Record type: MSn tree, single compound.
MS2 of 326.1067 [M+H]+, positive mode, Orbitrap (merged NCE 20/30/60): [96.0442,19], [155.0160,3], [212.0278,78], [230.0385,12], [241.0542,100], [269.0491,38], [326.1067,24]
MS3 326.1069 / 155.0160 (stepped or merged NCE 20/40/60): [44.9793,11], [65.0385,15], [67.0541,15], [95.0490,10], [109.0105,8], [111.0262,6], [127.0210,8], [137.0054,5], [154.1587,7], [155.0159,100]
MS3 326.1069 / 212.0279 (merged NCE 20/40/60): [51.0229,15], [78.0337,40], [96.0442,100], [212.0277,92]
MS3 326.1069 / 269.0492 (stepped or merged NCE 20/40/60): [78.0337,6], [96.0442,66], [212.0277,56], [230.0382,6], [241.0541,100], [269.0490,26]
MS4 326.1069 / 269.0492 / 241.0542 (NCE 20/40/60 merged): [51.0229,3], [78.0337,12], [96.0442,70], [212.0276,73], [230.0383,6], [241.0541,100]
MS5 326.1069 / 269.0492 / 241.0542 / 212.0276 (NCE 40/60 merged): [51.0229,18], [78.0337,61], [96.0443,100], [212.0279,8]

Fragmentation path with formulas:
C16H16N5OS+, minus C5H10N2O gives C11H6N3S+
C16H16N5OS+, minus C3H7N gives C13H9N4OS+, minus CO gives C12H9N4S+, minus CH3N gives C11H6N3S+
1. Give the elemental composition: C16H15N5OS
2. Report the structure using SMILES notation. O=C(CNc1nc(-c2ccccn2)nc2sccc12)NC1CC1
